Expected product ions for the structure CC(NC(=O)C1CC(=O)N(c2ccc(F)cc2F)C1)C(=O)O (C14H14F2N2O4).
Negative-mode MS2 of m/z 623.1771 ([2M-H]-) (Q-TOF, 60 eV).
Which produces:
88.040[23] C3H6NO2- | 98.024[16] C4H4NO2- | 108.025[5] C6H3FN- | 110.024[10] C5H4NO2- | 126.056[54] C6H8NO2- | 138.056[100] C7H8NO2- | 170.046[29] C7H8NO4- | 182.046[33] C8H8NO4-
CCS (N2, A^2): 237.9
